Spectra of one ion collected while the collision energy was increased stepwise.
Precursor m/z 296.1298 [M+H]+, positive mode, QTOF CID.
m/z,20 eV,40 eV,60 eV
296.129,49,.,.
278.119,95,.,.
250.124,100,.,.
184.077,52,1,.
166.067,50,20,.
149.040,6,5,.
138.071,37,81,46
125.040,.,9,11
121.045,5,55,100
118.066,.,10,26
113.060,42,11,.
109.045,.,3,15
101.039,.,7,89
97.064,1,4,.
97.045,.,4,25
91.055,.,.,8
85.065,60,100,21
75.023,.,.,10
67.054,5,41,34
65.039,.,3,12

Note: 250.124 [C14H17FNO2+] is the top peak at low CE, replaced by 121.045 [C8H6F+] once the energy is high.
Q: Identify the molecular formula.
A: C15H18FNO4
Q: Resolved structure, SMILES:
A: O=C(NCC(C(=O)O)c1ccc(F)cc1)C1CCOCC1
